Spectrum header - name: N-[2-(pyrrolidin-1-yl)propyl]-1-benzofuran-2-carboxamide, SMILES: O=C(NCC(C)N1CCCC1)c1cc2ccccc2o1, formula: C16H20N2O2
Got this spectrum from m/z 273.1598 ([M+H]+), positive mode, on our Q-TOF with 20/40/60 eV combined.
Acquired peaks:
Big peaks (above 30% of base peak) | 89.039; 145.029; 202.087; 273.161
Small peaks (below 5%) | 112.112
Ion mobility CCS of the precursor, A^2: 166.8
